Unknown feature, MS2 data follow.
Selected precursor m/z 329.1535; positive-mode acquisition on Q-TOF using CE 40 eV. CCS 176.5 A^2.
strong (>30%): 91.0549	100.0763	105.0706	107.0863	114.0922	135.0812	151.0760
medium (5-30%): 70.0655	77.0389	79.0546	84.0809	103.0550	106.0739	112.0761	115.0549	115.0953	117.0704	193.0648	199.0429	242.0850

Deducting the [M+H]+ adduct from the precursor gives 329.1535 - 1.0073 = 328.1462 Da.
Candidates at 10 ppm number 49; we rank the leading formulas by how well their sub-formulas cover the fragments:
C15H24N2O4S +1.7 ppm, 99%
C16H17FN6O +4.4 ppm, 97%
C14H22FN4O2P -0.7 ppm, 94%
C13H18F2N6O2 +0.9 ppm, 94%
C13H21FN6OS -5.9 ppm, 92%
Fragment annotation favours C15H24N2O4S, with a +1.7 ppm error and RDBE of 5.
Which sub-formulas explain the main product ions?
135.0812 C9H11O+, loss of C6H14N2O3S
114.0922 C6H12NO+, loss of C9H13NO3S
107.0863 C8H11+, loss of C7H14N2O4S
105.0706 C8H9+, loss of C7H16N2O4S
100.0763 C5H10NO+, loss of C10H15NO3S; methylene-morpholinium
What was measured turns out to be COc1ccc(S(=O)(=O)NCCN2CCOCC2)c(C)c1C, i.e. C15H24N2O4S.
